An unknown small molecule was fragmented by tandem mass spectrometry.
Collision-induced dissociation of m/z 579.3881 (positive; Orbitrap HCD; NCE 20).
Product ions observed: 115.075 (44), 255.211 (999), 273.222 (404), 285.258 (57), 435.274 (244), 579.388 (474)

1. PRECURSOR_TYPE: [M+H]+
2. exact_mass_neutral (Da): 578.3819
3. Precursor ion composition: C33H55O8+
4. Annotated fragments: 435.274 C25H39O6+, 273.222 C19H29O+, 255.211 C19H27+
5. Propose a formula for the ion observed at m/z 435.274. C25H39O6+
6. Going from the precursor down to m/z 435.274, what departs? C8H16O2
7. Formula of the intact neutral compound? C33H54O8
8. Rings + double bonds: 7
9. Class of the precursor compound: Lipids and lipid-like molecules > Steroids and steroid derivatives
10. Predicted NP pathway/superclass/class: Terpenoids / Steroids
11. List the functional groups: alcohol; glycoside; steroid-type tetracycle
12. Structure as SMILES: C1CC2C(CCC3CC(OC4OC(CO)C(O)C(O)C4O)CCC32C)C2CC3OC4(CCC(C)CO4)C(C)C3C12C
13. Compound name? TIMOSAPONIN A1
14. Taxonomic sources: Anemarrhena asphodeloides, Solanum melongena, Solanum lyratum
